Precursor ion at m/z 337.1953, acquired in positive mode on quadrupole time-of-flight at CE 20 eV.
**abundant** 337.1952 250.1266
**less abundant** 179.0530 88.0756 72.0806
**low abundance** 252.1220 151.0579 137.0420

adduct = [M+H]+
candidate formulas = C16H22F2N6 (+1.9 ppm), C18H28N2O2S (+2.6 ppm), C17H33ClO2S (-2.8 ppm); 32 CHNOPSFCl formulas within 10 ppm
formula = C18H28N2O2S
fragments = 250.1266 C14H20NOS+; 179.0530 C10H11OS+; 88.0756 C4H10NO+; 72.0806 C4H10N+
neutral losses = C4H9NO (morpholine) to 250.1266
groups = amide; tertiary amine; thioether; benzene ring; morpholine
smiles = Cc1ccc(SCCC(=O)NCC(C)(C)N2CCOCC2)cc1
